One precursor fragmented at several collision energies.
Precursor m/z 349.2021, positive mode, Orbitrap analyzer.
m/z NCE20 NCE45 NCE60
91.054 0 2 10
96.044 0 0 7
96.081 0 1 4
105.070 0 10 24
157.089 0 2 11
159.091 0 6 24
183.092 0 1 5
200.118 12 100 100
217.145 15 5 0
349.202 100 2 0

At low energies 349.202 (C21H25N4O+) dominates the spectrum; 200.118 (C12H14N3+) does so at high energies.
ADDUCT: [M+H]+
FORMULA: C21H24N4O
SMILES: Cc1nn(-c2ccccn2)c(C)c1CCNC(=O)CCc1ccccc1
